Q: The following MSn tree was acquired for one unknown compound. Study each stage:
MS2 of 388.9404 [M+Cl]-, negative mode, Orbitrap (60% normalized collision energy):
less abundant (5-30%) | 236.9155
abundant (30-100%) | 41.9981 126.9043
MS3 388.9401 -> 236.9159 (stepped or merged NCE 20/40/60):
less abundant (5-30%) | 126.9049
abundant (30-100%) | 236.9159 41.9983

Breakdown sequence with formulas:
C9H11ClIN2O5- -(C5H9ClO3)-> C4H2IN2O2-
Molecular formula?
C9H11IN2O5
Class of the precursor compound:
Pyrimidine 2-deoxyribonucleosides
Annotation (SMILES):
O=c1[nH]c(=O)n(C2CC(O)C(CO)O2)cc1I
What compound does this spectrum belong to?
idoxuridine
